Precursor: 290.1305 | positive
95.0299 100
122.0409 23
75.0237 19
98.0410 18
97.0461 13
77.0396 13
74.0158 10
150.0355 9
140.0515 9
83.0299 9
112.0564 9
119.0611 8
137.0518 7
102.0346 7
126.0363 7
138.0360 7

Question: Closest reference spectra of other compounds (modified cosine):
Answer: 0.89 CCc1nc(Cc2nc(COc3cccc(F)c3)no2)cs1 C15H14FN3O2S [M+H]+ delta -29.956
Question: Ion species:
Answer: [M+H]+
Question: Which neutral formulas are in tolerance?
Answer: C15H16FN3O2 (+2.0 ppm), C18H15N3O (+5.9 ppm), C10H19N5O3S (+8.2 ppm), C8H21F2N5S2 (+8.9 ppm); 25 CHNOPSFCl formulas within 10 ppm
Question: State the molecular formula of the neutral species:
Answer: C15H16FN3O2
Question: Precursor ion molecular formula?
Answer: C15H17FN3O2+
Question: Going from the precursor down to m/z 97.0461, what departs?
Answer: C9H11N3O2
Question: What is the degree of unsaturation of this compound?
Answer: 9
Question: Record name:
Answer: 1-{3-[(4-fluorophenoxy)methyl]-1,2,4-oxadiazol-5-yl}-5-azaspiro[2.4]heptane
Question: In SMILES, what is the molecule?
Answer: Fc1ccc(OCc2noc(C3CC34CCNC4)n2)cc1
Question: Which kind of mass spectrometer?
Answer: Bruker timsTOF Pro 2
Question: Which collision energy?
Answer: 60 eV
Question: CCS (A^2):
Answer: 159.7
